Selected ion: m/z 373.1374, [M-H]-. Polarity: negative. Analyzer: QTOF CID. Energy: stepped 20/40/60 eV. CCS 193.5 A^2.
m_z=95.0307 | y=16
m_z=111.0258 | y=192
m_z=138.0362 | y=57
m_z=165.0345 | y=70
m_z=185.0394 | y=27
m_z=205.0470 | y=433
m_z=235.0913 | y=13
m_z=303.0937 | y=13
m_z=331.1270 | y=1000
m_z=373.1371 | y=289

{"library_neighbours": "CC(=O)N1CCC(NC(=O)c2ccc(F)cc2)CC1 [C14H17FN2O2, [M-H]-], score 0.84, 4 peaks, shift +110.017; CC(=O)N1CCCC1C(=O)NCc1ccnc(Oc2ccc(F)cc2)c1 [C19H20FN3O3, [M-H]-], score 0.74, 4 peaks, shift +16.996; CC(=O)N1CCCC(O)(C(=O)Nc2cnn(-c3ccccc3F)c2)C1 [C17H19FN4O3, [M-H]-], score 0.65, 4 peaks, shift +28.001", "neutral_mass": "374.1442", "formula": "C20H20F2N2O3", "rdbe": "11", "smiles": "CC(=O)N1CCCC1C(=O)NCc1ccc(Oc2ccccc2F)c(F)c1"}
